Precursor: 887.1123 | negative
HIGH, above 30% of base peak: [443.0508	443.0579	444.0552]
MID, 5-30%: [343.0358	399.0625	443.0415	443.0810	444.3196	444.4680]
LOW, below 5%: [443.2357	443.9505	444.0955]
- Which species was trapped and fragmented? [2M-H]-
- Top-ranked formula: C18H15F3N2O6S
- Tentative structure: O=C(O)C1CC(=O)N(c2ccc(S(=O)(=O)Nc3cccc(OC(F)(F)F)c3)cc2)C1
- Instrument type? Bruker timsTOF Pro 2
- Collision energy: 40 eV
- Collision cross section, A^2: 209.2
